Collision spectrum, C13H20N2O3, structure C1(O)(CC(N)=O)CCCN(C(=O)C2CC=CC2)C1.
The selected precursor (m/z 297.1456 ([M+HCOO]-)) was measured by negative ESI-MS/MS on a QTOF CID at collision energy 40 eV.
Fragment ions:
84.046  5 = C4H6NO- / 107.050  10 = C7H7O- / 119.049  16 = C8H7O- / 119.056  6 / 150.088  7 / 192.103  100 = C11H14NO2-
CCS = 166.8
